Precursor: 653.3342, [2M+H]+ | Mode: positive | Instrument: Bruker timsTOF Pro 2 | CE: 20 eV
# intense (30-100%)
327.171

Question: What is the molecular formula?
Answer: C19H22N2O3
Question: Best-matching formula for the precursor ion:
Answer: C38H45N4O6+
Question: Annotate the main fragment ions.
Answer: 327.171 C19H23N2O3+
